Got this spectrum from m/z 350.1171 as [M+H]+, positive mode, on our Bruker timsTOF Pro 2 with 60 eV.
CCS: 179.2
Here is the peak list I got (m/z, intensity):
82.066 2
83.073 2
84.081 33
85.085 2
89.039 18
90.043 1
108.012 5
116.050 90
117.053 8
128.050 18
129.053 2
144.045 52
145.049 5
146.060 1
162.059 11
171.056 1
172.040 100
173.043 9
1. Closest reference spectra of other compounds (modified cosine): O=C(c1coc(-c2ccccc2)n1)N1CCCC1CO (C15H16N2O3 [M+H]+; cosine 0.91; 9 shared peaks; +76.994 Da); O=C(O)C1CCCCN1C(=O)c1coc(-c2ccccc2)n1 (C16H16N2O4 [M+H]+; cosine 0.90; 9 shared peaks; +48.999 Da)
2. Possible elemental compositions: C16H19N3O4S (+0.6 ppm), C11H17ClF5N5 (+1.6 ppm), C12H23F3NO3PS (+2.8 ppm), C17H20FN3S2 (+4.5 ppm), C15H22F2NO2PS (+6.1 ppm); 83 CHNOPSFCl formulas within 10 ppm
3. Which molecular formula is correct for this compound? C16H19N3O4S
4. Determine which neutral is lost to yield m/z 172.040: C6H14N2O2S
5. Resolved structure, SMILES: CS(=O)(=O)N1CCCC1CNC(=O)c1c[nH]c2ccccc2c1=O
6. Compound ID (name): N-{[(2R)-1-methanesulfonylpyrrolidin-2-yl]methyl}-4-oxo-1,4-dihydroquinoline-3-carboxamide
